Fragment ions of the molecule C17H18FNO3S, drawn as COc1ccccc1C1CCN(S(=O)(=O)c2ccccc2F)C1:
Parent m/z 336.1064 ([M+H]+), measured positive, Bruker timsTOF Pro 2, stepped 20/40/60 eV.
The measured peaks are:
strong (>30%): 228.049 161.097 158.992 [C6H4FO2S+] 95.030 [C6H4F+]
medium (5-30%): 336.107 188.018 146.073 [C10H10O+] 131.050 [C9H7O+] 129.070 [C10H9+] 128.063 [C10H8+] 123.035 [C3H9NO2S+] 121.065 [C8H9O+] 119.050 [C8H7O+] 111.024 107.050 [C7H7O+] 105.070 [C8H9+] 103.055 [C8H7+] 91.055 [C7H7+] 75.023 [C6H3+]
weak (<5%): 230.047 [C13H9FNS+]
Collision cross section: 166.8
